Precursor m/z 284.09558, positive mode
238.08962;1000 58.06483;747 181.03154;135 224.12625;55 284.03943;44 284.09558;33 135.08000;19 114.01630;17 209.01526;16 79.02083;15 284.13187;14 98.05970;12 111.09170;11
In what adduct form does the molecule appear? [M+H]+. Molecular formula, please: C13H17NO4S. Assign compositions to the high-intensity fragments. 238.08962 C12H16NO2S+, 181.03154 C9H9O2S+, 58.06483 C3H8N+. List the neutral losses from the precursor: CH2O2 (formic acid (or H2O + CO)) to 238.08962. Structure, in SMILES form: C(=O)(O)C(C)N(C)S(=O)(=O)c1ccc2c(c1)CCC2. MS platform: Orbitrap ID-X. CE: NCE 15%.
